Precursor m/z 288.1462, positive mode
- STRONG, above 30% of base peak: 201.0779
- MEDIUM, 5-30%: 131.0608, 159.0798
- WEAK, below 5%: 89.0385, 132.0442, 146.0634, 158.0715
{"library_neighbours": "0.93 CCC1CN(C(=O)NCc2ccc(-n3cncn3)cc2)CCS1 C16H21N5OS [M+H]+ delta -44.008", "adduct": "[M+H]+", "formula": "C14H17N5O2", "fragments": "201.0779 C10H9N4O+, 131.0608 C8H7N2+", "neutral_losses": "C4H9NO (morpholine) to 201.0779", "smiles": "O=C(NCc1ccc(-n2cncn2)cc1)N1CCOCC1", "instrument": "Bruker timsTOF Pro 2", "collision_energy": "40 eV", "ccs": "180.7"}
